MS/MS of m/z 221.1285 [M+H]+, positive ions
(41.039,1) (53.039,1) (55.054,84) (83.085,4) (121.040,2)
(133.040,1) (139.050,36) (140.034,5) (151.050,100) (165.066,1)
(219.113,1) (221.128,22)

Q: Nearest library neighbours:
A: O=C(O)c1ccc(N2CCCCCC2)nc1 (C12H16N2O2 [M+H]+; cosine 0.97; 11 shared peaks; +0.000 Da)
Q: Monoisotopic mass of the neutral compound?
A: 220.1212
Q: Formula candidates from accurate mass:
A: C12H16N2O2 (+0.2 ppm), C7H17ClN6 (+4.1 ppm), C9H17FN2O3 (-5.0 ppm)
Q: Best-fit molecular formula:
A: C12H16N2O2
Q: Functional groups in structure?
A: carboxylic acid; pyridine; piperidine
Q: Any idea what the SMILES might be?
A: CC1CCCCN1c1cc(C(=O)O)ccn1
Q: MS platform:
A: Orbitrap ID-X
Q: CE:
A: NCE 45
